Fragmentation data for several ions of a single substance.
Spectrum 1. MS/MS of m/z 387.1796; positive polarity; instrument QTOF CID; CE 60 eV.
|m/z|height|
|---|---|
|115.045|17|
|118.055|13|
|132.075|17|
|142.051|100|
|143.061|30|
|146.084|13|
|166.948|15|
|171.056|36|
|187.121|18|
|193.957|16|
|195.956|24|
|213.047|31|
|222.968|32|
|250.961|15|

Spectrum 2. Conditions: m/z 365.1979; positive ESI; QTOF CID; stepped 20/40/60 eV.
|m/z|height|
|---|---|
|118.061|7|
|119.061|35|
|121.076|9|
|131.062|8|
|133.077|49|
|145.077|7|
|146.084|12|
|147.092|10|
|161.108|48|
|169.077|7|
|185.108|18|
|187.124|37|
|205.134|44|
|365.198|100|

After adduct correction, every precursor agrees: 364.1904 from 387.1796 as [M+Na]+; 364.1906 from 365.1979 as [M+H]+.
Predicted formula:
C21H24N4O2
For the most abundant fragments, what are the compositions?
from the [M+H]+ precursor, 205.134 C12H17N2O+, 187.124 C12H15N2+, 161.108 C10H13N2+, 133.077 C8H9N2+, 119.061 C7H7N2+
SMILES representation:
Cc1cccc(-c2noc(CNc3ccccc3N3CCC(O)CC3)n2)c1
Library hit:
1-[2-({[3-(3-methylphenyl)-1,2,4-oxadiazol-5-yl]methyl}amino)phenyl]piperidin-4-ol
